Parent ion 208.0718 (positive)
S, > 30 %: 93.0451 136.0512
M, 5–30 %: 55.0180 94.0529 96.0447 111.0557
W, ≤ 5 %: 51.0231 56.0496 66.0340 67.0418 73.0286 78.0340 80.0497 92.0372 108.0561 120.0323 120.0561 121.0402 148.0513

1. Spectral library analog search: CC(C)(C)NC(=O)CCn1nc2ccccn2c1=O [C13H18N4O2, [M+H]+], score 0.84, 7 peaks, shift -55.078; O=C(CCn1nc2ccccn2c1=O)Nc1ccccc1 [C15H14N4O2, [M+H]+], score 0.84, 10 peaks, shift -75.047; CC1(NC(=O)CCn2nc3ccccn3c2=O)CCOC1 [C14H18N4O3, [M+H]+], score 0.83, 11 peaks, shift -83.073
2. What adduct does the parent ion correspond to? [M+H]+
3. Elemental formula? C9H9N3O3
4. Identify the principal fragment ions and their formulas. 136.0512 C6H6N3O+, 108.0561 C5H6N3+, 55.0180 C3H3O+
5. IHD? 7
6. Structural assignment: O=C(O)CCn1nc2ccccn2c1=O
7. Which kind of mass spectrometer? Orbitrap ID-X
8. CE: NCE 60%
